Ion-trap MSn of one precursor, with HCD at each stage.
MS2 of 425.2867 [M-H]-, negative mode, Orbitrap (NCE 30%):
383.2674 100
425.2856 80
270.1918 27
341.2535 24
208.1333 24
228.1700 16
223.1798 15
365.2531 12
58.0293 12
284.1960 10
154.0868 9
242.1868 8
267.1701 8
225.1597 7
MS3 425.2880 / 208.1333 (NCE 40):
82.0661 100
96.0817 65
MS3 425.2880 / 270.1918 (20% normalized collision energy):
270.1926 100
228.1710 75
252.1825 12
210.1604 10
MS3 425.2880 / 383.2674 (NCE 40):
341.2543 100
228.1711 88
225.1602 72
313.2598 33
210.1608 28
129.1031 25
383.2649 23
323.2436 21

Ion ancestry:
C20H37N6O4-, minus C8H19N5O2 gives C12H18NO2-
C20H37N6O4-, minus C8H13NO2 gives C12H24N5O2-
C20H37N6O4-, minus CH2N2 gives C19H35N4O4-
- What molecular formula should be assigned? C20H38N6O4
- How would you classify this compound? Amino acids, peptides, and analogues
- Predicted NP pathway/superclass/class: Amino acids and Peptides / Small peptides / Tripeptides
- Translate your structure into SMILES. CC(=O)NC(CC(C)C)C(=O)NC(CC(C)C)C(=O)NC(C=O)CCCN=C(N)N
- Name: Leupeptin
